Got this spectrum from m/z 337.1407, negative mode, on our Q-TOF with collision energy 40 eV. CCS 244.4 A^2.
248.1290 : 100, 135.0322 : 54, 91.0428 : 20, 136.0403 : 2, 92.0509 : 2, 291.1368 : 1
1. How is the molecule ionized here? [M+HCOO]-
2. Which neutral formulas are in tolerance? C15H20N2O4 (+0.7 ppm), C14H25ClO4 (-5.6 ppm), C13H25FN2S2 (-6.2 ppm); 23 CHNOPSFCl formulas within 10 ppm
3. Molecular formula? C15H20N2O4
4. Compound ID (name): 2-methoxycyclohexyl 3-(carbamoylamino)benzoate
5. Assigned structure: COC1CCCCC1OC(=O)c1cccc(NC(N)=O)c1
